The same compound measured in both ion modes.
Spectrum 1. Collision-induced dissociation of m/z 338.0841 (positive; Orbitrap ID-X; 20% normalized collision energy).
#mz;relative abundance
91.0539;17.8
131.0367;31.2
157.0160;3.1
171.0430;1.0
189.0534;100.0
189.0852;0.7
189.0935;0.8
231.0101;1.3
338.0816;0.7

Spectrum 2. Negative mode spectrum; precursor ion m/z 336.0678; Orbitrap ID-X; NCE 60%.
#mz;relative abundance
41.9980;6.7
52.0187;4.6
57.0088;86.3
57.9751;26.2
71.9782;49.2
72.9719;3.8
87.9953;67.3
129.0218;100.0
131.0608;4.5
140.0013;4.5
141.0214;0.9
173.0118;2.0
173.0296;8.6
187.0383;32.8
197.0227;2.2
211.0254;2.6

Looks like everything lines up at 337.0768 from 338.0841 as [M+H]+, 337.0751 from 336.0678 as [M-H]- neutral.
formula	C14H16ClN5OS
fragments	from the [M+H]+ precursor, 189.0534 C6H10ClN4O+; 157.0160 C6H6ClN2O+; 131.0367 C5H8ClN2+; 91.0539 C7H7+
smiles	Cc1nn(C)c(C(=O)NNC(=S)NCc2ccccc2)c1Cl
